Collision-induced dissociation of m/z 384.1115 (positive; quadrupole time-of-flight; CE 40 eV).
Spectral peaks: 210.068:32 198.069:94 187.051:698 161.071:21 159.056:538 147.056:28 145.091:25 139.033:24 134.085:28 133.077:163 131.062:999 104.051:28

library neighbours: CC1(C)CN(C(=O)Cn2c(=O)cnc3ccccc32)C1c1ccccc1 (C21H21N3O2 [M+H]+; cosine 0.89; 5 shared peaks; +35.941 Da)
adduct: [M+H]+
formula: C20H18ClN3O3
fragments: 133.077 C8H9N2+
smiles: O=C(Cn1c(=O)cnc2ccccc21)N1CCOC(c2ccc(Cl)cc2)C1
